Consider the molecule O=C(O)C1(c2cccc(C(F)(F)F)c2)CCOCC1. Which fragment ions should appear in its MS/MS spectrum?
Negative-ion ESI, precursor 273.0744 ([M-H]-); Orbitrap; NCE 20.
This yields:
strong (>30%): 229.084 [C12H12F3O-]
medium (5-30%): 161.021 [C10H3F2-] 227.068 [C12H10F3O-]
